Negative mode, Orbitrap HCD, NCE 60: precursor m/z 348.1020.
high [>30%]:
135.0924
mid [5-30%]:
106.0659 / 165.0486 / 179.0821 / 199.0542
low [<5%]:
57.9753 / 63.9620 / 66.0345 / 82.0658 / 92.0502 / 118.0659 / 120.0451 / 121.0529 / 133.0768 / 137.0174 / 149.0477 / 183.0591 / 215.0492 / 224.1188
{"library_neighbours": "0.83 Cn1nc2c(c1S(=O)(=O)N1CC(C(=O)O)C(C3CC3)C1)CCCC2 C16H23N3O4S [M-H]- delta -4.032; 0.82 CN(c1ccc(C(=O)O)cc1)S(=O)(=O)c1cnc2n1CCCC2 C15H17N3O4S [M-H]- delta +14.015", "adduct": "[M-H]-", "neutral_mass": "349.1096", "candidate_formulas": "C11H17ClF5N5 (0.0 ppm), C16H19N3O4S (-1.0 ppm), C11H26Cl2N3O3P (+1.1 ppm), C8H21ClFN7O3S (-1.8 ppm); 43 CHNOPSFCl formulas within 5 ppm", "formula": "C16H19N3O4S", "rdbe": "9", "smiles": "CN(c1ccc(C(=O)O)cc1)S(=O)(=O)c1c2c(nn1C)CCCC2"}
